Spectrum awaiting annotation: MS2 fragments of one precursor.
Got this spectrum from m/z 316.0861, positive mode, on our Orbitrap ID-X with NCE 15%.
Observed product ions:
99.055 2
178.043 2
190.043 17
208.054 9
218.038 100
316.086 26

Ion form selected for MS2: [M+H]+. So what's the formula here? C14H13N5O2S. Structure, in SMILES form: Cc1cc(NC(=O)CSc2ncnn2-c2ccccc2)no1.
